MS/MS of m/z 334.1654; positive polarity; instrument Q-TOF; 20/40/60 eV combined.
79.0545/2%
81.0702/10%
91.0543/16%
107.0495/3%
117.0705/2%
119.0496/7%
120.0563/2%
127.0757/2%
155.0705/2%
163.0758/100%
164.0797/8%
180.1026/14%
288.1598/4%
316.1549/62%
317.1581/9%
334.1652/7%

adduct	[M+H]+
neutral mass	333.1576
candidate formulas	C18H23NO5 (+1.5 ppm), C15H24FNO6 (-1.9 ppm), C17H24N3O2P (-7.5 ppm); 37 CHNOPSFCl formulas within 10 ppm
formula	C18H23NO5
fragments	316.1549 C18H22NO4+; 180.1026 C10H14NO2+; 163.0758 C10H11O2+; 91.0543 C7H7+; 81.0702 C6H9+
name	3-{[2-(2,3-dihydro-1,4-benzodioxin-6-yl)ethyl]carbamoyl}cyclohexane-1-carboxylic acid
smiles	O=C(O)C1CCCC(C(=O)NCCc2ccc3c(c2)OCCO3)C1
